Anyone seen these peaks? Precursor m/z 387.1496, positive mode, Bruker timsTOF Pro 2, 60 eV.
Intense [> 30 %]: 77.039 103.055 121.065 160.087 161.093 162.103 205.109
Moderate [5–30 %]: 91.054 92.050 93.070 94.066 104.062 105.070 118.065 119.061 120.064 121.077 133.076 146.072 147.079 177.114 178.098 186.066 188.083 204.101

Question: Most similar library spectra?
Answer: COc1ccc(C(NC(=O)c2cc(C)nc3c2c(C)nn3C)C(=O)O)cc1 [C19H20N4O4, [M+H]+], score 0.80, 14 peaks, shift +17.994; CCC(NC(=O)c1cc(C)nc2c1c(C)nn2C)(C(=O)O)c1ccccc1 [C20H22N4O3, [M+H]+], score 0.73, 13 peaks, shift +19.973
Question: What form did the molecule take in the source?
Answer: [M+H]+
Question: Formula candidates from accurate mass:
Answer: C12H28ClN6O2PS (+0.7 ppm), C10H24FN8O3PS (+2.5 ppm), C19H22N4O3S (+2.8 ppm), C14H29Cl2N4O2P (+4.7 ppm); 120 CHNOPSFCl formulas within 10 ppm
Question: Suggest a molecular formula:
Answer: C19H22N4O3S
Question: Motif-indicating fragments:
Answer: 91.054 = benzyl/tropylium, 77.039 = phenyl
Question: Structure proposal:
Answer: Cc1cc(C(=O)NC(C)c2ccc(S(C)(=O)=O)cc2)c2c(C)nn(C)c2n1
Question: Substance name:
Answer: N-[1-(4-methanesulfonylphenyl)ethyl]-1,3,6-trimethyl-1H-pyrazolo[3,4-b]pyridine-4-carboxamide
